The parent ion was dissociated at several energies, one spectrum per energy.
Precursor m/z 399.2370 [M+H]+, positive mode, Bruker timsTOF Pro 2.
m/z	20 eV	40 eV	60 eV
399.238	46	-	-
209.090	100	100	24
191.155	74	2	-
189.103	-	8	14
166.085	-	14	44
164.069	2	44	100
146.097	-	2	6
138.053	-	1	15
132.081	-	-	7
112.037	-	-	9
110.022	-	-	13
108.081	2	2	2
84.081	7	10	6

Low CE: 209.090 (C8H12F3N2O+) most intense. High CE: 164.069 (C7H9F3N+) most intense.
1. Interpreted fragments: 209.090 C8H12F3N2O+, 191.155 C12H19N2+, 189.103 C11H13N2O+, 166.085 C7H11F3N+, 164.069 C7H9F3N+, 138.053 C5H7F3N+, 110.022 C3H3F3N+, 84.081 C5H10N+
2. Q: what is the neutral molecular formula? C20H29F3N4O
3. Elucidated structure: CN(c1ccccc1)C1CCN(C(=O)NCC2CCN(CC(F)(F)F)C2)CC1
